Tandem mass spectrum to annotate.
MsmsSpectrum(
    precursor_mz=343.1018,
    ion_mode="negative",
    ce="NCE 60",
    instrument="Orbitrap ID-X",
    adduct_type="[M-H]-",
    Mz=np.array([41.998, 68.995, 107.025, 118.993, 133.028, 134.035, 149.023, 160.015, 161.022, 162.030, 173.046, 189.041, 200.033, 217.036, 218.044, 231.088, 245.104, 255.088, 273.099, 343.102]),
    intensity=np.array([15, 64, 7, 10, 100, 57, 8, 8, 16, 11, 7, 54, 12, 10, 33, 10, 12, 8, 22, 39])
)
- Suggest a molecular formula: C14H15F3N4O3
- Molecular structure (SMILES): CC1(C)CN(C(=O)c2cnc3[nH]c(=O)[nH]c3c2)CC(C(F)(F)F)O1
